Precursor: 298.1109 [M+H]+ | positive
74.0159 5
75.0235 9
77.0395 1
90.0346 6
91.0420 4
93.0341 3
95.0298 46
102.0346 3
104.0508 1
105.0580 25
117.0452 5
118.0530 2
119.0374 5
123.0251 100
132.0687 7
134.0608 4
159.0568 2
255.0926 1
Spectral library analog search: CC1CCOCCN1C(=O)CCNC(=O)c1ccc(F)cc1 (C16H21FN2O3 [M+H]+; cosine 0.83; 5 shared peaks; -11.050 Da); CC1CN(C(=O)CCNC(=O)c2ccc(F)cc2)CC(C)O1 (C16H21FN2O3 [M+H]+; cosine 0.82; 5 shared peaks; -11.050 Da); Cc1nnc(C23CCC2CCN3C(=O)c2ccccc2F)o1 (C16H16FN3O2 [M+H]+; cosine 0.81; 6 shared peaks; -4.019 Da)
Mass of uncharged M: 297.1026
Empirical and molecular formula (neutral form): C15H12FN5O
Substructures: amide; benzene ring; aryl fluoride
Translate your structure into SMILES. Cn1nnnc1-c1cccc(NC(=O)c2ccccc2F)c1
Instrument: Bruker timsTOF Pro 2
Energy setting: 60 eV
Collision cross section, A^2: 170.3
